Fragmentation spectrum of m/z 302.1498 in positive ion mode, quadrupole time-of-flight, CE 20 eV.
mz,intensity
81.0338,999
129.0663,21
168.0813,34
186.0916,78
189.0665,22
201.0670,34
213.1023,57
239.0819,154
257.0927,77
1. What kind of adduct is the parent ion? [M+H]+
2. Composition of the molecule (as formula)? C16H19N3O3
3. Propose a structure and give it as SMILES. CCNC(=O)NC(=O)CN(Cc1ccco1)c1ccccc1
